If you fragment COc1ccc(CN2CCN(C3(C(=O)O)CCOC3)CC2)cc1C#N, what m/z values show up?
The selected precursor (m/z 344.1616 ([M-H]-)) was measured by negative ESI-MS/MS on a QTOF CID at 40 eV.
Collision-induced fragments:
{"moz": [117.0223, 131.0377, 132.0458, 143.0258, 144.0455, 157.0405, 158.0484, 171.0569, 172.0642, 185.0724, 226.0983],
 "RelativeIntensity": [232, 195, 272, 255, 130, 102, 91, 999, 347, 192, 25],
 "label": ["C7H3NO-", "C8H5NO-", "C8H6NO-", "C8H3N2O-", "C9H6NO-", "C9H5N2O-", "C9H6N2O-", "C10H7N2O-", "C10H8N2O-", "C11H9N2O-", "C13H12N3O-"]}
